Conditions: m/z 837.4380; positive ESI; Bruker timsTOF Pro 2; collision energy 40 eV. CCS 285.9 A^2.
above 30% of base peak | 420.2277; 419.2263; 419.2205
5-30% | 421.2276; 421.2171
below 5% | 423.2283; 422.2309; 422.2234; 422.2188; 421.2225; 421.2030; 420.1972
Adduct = [2M+H]+
Formula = C20H30N6O2S
